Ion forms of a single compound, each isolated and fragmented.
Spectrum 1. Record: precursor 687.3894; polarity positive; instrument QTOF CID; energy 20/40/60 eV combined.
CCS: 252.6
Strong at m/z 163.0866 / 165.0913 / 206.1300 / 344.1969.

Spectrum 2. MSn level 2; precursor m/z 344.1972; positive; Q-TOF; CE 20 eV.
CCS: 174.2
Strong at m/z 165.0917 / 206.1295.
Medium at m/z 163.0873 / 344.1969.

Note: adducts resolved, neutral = 343.1911 from 687.3894 as [2M+H]+; 343.1899 from 344.1972 as [M+H]+.
Formula	C19H25N3O3
Fragments	from the [M+H]+ precursor, 206.1295 C11H16N3O+, 165.0917 C10H13O2+, 163.0873 C9H11N2O+
Smiles	COc1ccc(C(C)NC(=O)NCCc2ccc(C)nc2)c(OC)c1
Name	3-[1-(2,4-dimethoxyphenyl)ethyl]-1-[2-(6-methylpyridin-3-yl)ethyl]urea
